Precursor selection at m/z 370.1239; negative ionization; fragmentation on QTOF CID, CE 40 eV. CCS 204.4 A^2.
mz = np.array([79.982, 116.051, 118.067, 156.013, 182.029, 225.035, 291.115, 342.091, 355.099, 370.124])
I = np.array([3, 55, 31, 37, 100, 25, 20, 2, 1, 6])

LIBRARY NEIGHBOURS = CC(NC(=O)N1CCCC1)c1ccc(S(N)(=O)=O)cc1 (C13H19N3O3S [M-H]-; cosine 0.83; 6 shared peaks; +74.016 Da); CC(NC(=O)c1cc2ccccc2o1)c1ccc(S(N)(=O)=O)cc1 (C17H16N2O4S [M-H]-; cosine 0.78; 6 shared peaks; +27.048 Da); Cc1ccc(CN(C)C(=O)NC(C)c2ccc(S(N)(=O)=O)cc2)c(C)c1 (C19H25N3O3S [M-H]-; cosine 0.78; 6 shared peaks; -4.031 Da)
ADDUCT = [M-H]-
NEUTRAL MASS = 371.1304
FORMULA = C19H21N3O3S
FRAGMENTS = 182.029 C8H8NO2S-; 156.013 C6H6NO2S-; 116.051 C8H6N-
RDBE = 11
SMILES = CCn1c(C(=O)NC(C)c2ccc(S(N)(=O)=O)cc2)cc2ccccc21
NAME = 1-ethyl-N-[1-(4-sulfamoylphenyl)ethyl]-1H-indole-2-carboxamide
